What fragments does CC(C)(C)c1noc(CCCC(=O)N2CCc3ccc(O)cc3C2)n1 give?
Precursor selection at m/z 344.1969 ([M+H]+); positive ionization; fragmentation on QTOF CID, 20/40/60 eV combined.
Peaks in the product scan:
Product m/z: 105.0706 121.0655 133.0656 150.0921 195.1136 218.1185 246.1134 344.1976
I(rel): 7 12 8 28 16 25 26 100
assignment: [C8H9+] [C8H9O+] [C9H9O+] [C9H12NO+] [C10H15N2O2+] [C13H16NO2+] - [C19H26N3O3+]
CCS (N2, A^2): 188.5
